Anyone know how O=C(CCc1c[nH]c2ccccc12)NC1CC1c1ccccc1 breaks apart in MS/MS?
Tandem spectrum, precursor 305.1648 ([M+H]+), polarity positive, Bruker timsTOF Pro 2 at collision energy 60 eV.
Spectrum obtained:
mass/charge: 77.039,91.055,103.055,115.055,117.070,128.050,130.066
rel_int: 68,187,125,172,103,39,999
ann: C6H5+,C7H7+,C8H7+,C9H7+,C9H9+,C9H6N+,C9H8N+
Ion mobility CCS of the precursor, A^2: 174.8
